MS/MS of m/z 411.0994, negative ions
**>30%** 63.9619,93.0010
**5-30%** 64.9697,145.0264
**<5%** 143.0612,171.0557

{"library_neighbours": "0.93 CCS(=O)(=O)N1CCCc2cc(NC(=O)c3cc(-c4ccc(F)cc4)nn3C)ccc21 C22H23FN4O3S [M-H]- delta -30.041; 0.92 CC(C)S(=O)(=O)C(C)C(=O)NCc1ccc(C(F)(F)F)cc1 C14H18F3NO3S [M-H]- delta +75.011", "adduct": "[M-H]-", "formula": "C19H19F3N2O3S", "smiles": "CCS(=O)(=O)N1CCCc2cc(NC(=O)c3ccccc3C(F)(F)F)ccc21", "instrument": "Orbitrap ID-X", "collision_energy": "NCE 60%"}
